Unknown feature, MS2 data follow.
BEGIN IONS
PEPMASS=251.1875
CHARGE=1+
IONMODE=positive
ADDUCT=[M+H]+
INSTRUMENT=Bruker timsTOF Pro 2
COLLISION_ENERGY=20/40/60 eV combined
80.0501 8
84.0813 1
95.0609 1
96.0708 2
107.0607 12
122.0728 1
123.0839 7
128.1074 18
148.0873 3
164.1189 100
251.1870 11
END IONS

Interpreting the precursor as [M+H]+ gives M = 251.1875 - 1.0073, i.e. 250.1802 Da.
The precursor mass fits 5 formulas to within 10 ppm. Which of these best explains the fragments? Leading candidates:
C10H23FN4O2 -1.1 ppm, 84%
C11H27N2O2P -3.2 ppm, 81%
C13H22N4O +3.4 ppm, 95%
C12H27ClN2O -3.9 ppm, 68%
C13H22N4O explains the most fragment signal, so it is taken as the formula (+3.4 ppm, 5 rings plus double bonds).
Fragment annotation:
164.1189 C9H14N3+, loss of morpholine (C4H9NO)
128.1074 C7H14NO+, loss of C6H9N3
107.0607 C6H7N2+, loss of C7H16N2O
80.0501 C5H6N+, loss of C8H17N3O
Record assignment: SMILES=Cc1cnc(C)c(NC(C)CN2CCOCC2)n1; formula=C13H22N4O
